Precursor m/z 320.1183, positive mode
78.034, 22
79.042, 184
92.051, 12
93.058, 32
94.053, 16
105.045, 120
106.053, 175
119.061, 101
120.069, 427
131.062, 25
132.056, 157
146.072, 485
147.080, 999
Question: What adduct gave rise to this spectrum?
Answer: [M+H]+
Question: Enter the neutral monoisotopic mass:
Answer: 319.1103
Question: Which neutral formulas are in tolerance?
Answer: C14H17N5O2S (+2.3 ppm), C11H16ClF2N7 (-4.2 ppm), C11H23F2NO3S2 (+7.1 ppm); 56 CHNOPSFCl formulas within 10 ppm
Question: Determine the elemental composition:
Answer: C14H17N5O2S
Question: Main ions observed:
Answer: 146.072 C8H8N3+, 132.056 C7H6N3+, 119.061 C7H7N2+, 93.058 C6H7N+, 79.042 C5H5N+
Question: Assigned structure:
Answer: Cc1nc2cc(NS(=O)(=O)c3cn(C(C)C)cn3)ccc2[nH]1
Question: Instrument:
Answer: Bruker timsTOF Pro 2
Question: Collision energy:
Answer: 60 eV
Question: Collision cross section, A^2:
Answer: 183.4
